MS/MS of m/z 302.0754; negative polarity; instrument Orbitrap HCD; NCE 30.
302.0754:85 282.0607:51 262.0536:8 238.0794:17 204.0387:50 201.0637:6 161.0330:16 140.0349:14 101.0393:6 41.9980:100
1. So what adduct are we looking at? [M-H]-
2. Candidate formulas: C10H17N5O2S2 (+1.0 ppm), C12H12F3N3O3 (-1.3 ppm), C8H18ClN3O7 (-2.1 ppm); 25 CHNOPSFCl formulas within 5 ppm
3. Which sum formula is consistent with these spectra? C12H12F3N3O3
4. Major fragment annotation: 238.0794 C11H10F2N3O-; 204.0387 C7H5F3N3O-; 41.9980 CNO-
5. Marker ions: 41.9980 = cyanate
6. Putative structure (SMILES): FC(F)(F)c1cc(C)nc(C(=O)NCC2(C(=O)O)CC2)n1
